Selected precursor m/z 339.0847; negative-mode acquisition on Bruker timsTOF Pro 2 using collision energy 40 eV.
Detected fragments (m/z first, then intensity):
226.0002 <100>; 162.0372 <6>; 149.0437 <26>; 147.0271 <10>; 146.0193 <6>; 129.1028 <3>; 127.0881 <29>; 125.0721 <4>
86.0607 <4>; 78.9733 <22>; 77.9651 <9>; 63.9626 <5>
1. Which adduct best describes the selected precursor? [M-H]-
2. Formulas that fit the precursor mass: C15H12N6O4 (-0.1 ppm), C15H20N2O3S2 (+1.3 ppm), C13H25O4PS2 (-3.6 ppm), C14H17ClN4O4 (-5.5 ppm), C13H19F3N2OS2 (+8.5 ppm); 94 CHNOPSFCl formulas within 10 ppm
3. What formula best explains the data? C15H20N2O3S2
4. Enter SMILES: Cc1sc2ccccc2c1S(=O)(=O)NCCNC(=O)C(C)C
